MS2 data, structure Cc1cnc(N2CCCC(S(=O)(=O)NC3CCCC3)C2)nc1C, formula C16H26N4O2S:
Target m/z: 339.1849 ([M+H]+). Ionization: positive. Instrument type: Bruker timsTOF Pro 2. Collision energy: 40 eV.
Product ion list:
190.135:100[C11H16N3+] 162.104:40[C9H12N3+] 136.088:23[C7H10N3+]
Collision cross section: 179.1
